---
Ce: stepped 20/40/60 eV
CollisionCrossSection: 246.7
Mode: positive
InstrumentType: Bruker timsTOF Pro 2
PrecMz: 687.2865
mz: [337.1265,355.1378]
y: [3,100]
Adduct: [2M+Na]+
Formula: C16H20N4O4
Precursor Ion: C32H40N8NaO8+
Fragments: 355.1378 C16H20N4NaO4+, 337.1265 C16H18N4NaO3+
